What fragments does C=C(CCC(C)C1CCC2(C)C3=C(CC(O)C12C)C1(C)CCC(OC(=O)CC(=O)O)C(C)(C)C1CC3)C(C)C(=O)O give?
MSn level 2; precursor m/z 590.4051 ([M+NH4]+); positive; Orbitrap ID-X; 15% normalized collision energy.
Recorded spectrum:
355.2639:8, 441.2993:4, 451.3572:100, 555.3685:22, 590.4040:3
